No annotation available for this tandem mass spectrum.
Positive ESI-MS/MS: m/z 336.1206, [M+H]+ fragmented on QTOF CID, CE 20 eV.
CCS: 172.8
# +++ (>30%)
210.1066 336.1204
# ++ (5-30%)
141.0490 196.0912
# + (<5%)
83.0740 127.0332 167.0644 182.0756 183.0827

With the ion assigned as [M+H]+, the free molecule has mass 336.1206 - 1.0073 = 335.1133.
The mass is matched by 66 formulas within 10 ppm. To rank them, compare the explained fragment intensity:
C8H14F5N7O2 +1.2 ppm, 100%
C12H18FN3O7 +1.3 ppm, 100%
C16H21N3OS2 +2.1 ppm, 100%
Although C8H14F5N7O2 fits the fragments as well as C16H21N3OS2 does, the formula is C16H21N3OS2 (+2.1 ppm, RDBE 8).
Which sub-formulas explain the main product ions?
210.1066 C10H16N3S+, loss of C6H6OS
196.0912 C9H14N3S+, loss of C7H8OS
182.0756 C8H12N3S+, loss of C8H10OS
167.0644 C8H11N2S+, loss of C8H11NOS
141.0490 C6H9N2S+, loss of C10H13NOS
Possible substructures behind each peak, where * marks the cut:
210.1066 *CCN1CCCN(c2nccs2)CC1
196.0912 *CN1CCCN(c2nccs2)CC1
182.0756 *N1CCCN(c2nccs2)CC1
167.0644 *CCCN(CC*)c1nccs1
The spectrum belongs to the C16H21N3OS2 compound C1CN(c2nccs2)CCCN1CCS(=O)c1ccccc1.
